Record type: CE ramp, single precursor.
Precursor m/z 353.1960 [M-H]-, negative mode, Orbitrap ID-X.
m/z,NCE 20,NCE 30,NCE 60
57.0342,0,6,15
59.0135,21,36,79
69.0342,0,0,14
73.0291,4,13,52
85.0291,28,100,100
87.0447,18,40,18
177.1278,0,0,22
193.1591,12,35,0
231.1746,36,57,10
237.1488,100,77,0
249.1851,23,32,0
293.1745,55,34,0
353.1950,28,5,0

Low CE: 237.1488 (C14H21O3-) most intense. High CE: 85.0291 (C4H5O2-) most intense.
1. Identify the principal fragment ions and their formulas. 293.1745 C17H25O4-; 249.1851 C16H25O2-; 237.1488 C14H21O3-; 231.1746 C16H23O-; 193.1591 C13H21O-; 177.1278 C12H17O-; 87.0447 C4H7O2-; 85.0291 C4H5O2-
2. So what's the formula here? C19H30O6
3. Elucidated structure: CC(=O)OC1C(O)C(C)(O)C(C=CC(=O)O)C2(C)CCCC(C)(C)C12
